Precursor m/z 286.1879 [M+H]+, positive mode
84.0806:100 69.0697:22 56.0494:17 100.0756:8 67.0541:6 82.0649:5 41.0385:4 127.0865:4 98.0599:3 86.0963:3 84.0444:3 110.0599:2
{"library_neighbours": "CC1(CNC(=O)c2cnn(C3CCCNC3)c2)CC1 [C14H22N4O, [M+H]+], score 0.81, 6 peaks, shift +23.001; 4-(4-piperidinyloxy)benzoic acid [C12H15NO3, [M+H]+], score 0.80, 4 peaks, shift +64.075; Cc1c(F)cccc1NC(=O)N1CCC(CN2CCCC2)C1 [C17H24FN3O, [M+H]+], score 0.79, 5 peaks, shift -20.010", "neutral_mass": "285.1801", "candidate_formulas": "C12H23N5O3 (+1.9 ppm), C9H24FN5O4 (-2.1 ppm), C10H25F2N5S (+2.6 ppm), C7H24ClN9O (+4.9 ppm)", "formula": "C12H23N5O3", "smiles": "CC1(CCCNC(=O)NCCCCC(N)C(=O)O)N=N1", "name": "DiZPK", "instrument": "Orbitrap ID-X", "collision_energy": "NCE 60"}
